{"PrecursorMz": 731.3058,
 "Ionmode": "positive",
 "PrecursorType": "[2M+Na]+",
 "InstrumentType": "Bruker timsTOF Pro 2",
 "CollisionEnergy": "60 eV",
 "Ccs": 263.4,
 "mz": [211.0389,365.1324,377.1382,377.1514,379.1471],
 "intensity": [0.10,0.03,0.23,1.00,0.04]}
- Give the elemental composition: C20H22N2O4
- Report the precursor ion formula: C40H44N4NaO8+
- Annotated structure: COc1ccc(CCN(C)C(=O)COc2cccc(C#N)c2)cc1OC
